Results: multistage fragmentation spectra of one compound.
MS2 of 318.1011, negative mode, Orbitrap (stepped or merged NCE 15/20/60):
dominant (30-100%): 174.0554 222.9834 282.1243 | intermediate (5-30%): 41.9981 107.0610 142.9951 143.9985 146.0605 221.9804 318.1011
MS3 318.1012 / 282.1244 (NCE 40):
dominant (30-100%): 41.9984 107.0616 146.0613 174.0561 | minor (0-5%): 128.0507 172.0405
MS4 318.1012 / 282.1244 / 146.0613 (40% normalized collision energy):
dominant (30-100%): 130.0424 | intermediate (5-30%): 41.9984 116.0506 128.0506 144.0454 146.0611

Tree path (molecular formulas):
C16H17ClN3O2-, minus ClH gives C16H16N3O2-, minus C7H8N2O gives C9H8NO-
ADDUCT	[M+Cl]-
FORMULA	C16H17N3O2
SMILES	Cc1cnccc1NC(=O)NC1c2ccccc2CC1O
